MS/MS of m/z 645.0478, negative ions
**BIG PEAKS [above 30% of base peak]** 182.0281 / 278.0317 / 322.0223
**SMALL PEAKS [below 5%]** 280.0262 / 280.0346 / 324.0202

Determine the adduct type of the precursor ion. [2M-H]-
Which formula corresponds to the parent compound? C14H13NO4S2
Identify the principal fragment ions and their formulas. 322.0223 C14H12NO4S2-, 278.0317 C13H12NO2S2-, 182.0281 C8H8NO2S-
Structure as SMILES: O=C(O)c1ccc(CNC(=O)c2cc3c(s2)CCOC3)s1
Instrument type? Bruker timsTOF Pro 2
Collision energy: stepped 20/40/60 eV
Collision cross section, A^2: 240.0
